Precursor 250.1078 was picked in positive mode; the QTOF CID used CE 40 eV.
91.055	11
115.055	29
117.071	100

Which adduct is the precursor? [M+H]+
exact_mass_neutral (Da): 249.1001
Formulas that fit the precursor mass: C13H15NO4 (+1.7 ppm), C10H16FNO5 (-2.9 ppm), C8H15F4NO3 (+6.9 ppm); 10 CHNOPSFCl formulas within 10 ppm
Write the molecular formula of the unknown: C13H15NO4
What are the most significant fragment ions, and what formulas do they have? 117.071 C9H9+, 115.055 C9H7+, 91.055 C7H7+
Structure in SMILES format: O=C(NC(CO)C(=O)O)C1Cc2ccccc2C1
